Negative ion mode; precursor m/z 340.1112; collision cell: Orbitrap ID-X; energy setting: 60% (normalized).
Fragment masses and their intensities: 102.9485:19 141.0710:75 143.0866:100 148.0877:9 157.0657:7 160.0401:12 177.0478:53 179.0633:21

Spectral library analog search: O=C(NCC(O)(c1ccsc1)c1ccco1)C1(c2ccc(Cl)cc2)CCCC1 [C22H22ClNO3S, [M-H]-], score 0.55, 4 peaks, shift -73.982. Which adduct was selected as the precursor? [M-H]-. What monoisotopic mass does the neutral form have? 341.1183. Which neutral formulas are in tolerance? C20H20ClNO2 (+0.6 ppm), C11H16FN9OS (+0.6 ppm), C15H17F2N3O4 (-0.7 ppm), C10H17F6N3O3 (+3.1 ppm); 34 CHNOPSFCl formulas within 5 ppm. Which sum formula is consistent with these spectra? C20H20ClNO2. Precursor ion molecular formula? C20H19ClNO2-. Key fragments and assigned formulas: 179.0633 C11H12Cl-, 177.0478 C11H10Cl-, 160.0401 C9H6NO2-, 157.0657 C11H9O-, 143.0866 C11H11-, 141.0710 C11H9-. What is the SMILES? CC(=O)c1cccc(NC(=O)C2(c3ccc(Cl)cc3)CCCC2)c1.
